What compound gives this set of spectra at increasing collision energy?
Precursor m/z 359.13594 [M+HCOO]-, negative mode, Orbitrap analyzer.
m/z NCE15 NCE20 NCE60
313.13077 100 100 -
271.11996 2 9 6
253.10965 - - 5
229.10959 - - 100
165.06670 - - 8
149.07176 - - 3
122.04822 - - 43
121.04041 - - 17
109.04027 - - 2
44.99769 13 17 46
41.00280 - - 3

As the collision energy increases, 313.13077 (C16H17N4O3-) gives way to 229.10959 (C12H13N4O-) as the dominant ion.
Question: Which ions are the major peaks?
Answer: 313.13077 C16H17N4O3-; 229.10959 C12H13N4O-; 122.04822 C6H6N2O-; 121.04041 C6H5N2O-
Question: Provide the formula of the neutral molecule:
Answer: C16H18N4O3
Question: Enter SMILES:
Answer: CC(=O)Nc1ccc(Oc2ccc(NC(C)=O)c(N)c2)cc1N
